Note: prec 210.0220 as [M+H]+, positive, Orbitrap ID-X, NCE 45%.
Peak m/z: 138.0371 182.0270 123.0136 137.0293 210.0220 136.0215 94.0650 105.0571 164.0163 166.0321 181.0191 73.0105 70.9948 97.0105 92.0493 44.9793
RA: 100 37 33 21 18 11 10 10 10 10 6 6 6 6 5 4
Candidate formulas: C9H7NO3S (+0.3 ppm), C7HF2N5O (-0.9 ppm), C7H9F2NS2 (+1.3 ppm), C9H5ClFN3 (-4.2 ppm)
Which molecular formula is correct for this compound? C9H7NO3S
Top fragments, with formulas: 182.0270 C8H8NO2S+, 138.0371 C7H8NS+, 123.0136 C6H5NS+
Structure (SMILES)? Cc1sc(-c2ccco2)nc1C(=O)O
